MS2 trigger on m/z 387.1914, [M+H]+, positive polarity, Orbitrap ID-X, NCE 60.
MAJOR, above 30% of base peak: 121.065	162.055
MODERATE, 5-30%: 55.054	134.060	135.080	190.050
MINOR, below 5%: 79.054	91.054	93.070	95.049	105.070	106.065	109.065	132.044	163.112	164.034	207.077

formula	C21H26N2O5
name	Olodaterol
smiles	C1Oc2c(cc(O)cc2C(O)CNC(C)(C)Cc2ccc(OC)cc2)NC1=O
